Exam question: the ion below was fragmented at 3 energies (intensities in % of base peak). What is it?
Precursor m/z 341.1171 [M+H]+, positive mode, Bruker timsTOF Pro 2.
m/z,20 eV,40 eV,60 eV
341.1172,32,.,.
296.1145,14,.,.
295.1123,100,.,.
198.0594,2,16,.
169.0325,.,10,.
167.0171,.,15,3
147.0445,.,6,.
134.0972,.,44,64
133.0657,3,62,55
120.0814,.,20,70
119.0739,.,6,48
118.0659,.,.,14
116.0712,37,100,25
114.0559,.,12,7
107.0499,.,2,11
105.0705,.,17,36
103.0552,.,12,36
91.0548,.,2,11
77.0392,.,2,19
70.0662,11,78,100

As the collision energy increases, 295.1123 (C14H19N2O3S+) gives way to 70.0662 (C4H8N+) as the dominant ion.
1. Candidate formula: C15H20N2O5S
2. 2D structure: CNS(=O)(=O)c1ccc(CCC(=O)N2CCCC2C(=O)O)cc1
